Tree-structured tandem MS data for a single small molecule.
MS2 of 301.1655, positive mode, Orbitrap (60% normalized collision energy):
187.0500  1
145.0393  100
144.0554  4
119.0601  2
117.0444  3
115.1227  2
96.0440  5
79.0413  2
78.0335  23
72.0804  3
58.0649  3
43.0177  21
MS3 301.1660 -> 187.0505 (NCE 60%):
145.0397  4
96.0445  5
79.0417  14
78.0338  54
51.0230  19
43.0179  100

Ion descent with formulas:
C16H21N4O2+ -(C6H14N2)-> C10H7N2O2+
- So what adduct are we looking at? [M+H]+
- Chemical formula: C16H20N4O2
- Please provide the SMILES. Cc1onc(-c2cccnc2)c1C(=O)N1CCCN(C)CC1
